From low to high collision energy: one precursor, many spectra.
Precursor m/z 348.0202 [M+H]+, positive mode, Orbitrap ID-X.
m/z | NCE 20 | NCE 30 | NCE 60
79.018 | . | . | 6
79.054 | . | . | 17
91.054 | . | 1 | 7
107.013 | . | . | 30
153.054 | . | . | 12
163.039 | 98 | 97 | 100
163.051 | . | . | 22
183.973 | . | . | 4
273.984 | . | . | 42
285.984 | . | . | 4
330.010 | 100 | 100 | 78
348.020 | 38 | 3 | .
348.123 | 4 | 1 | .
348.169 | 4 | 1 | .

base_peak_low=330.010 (C15H9ClN3O2S+); base_peak_high=163.039 (C9H7O3+)
Fragments: 330.010 C15H9ClN3O2S+; 273.984 C12H5ClN3OS+; 163.039 C9H7O3+; 107.013 C6H3O2+; 79.054 C6H7+
Formula: C15H10ClN3O3S
Smiles: O=C(Nc1c(Cl)ccc2nsnc12)c1ccc2c(c1)OCCO2
